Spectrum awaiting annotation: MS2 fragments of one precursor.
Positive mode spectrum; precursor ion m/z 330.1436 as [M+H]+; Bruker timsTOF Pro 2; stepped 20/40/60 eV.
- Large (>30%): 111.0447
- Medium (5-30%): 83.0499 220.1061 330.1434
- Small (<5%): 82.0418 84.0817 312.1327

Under [M+H]+, neutral M equals 330.1436 - 1.0073 = 329.1363 Da.
Formula: C15H18F3N3O2, +3.7 ppm, RDBE 7 (one of 48 candidates at 10 ppm).
So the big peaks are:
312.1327 C15H17F3N3O+, loss of water (H2O)
220.1061 C9H13F3N3+, loss of C6H6O2
111.0447 C6H7O2+, loss of C9H12F3N3
83.0499 C5H7O+, loss of C10H12F3N3O
The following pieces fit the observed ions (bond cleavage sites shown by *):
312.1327 *Cc1ccc(CN2CCC(n3ccc(C(F)(F)F)n3)CC2)o1
220.1061 *N1CCC(n2ccc(C(F)(F)F)n2)CC1
111.0447 *Cc1ccc(CO)o1
In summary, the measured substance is OCc1ccc(CN2CCC(n3ccc(C(F)(F)F)n3)CC2)o1, of composition C15H18F3N3O2.
